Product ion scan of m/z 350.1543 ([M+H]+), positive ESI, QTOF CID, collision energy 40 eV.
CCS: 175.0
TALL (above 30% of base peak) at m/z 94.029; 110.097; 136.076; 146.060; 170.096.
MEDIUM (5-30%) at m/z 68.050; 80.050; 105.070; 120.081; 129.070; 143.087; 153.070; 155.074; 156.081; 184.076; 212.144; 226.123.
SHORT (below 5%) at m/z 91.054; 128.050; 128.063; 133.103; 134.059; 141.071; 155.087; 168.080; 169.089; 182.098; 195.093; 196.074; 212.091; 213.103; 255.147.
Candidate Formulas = C12H18F3N7O2 (-1.1 ppm), C17H23N3O3S (+2.9 ppm), C16H26Cl2FN3 (-5.0 ppm); 60 CHNOPSFCl formulas within 10 ppm
Formula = C17H23N3O3S
Groups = amide, sulfonamide, benzene ring
Smiles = CNS(=O)(=O)Cc1cccc(CNC(=O)c2cccn2C(C)C)c1
